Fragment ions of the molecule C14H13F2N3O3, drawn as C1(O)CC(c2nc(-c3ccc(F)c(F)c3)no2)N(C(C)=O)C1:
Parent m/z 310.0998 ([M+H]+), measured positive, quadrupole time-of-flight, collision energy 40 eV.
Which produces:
intense: 86.0605 | moderate: 68.0500
Collision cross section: 166.5
